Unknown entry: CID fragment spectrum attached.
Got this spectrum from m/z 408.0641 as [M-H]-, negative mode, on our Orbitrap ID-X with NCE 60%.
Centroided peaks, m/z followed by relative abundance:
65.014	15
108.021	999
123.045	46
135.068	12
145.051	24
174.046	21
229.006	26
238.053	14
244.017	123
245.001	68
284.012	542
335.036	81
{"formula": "C22H16ClNO5", "smiles": "COc1ccc(OCC(=O)Nc2ccc3c(=O)c4cccc(Cl)c4oc3c2)cc1"}
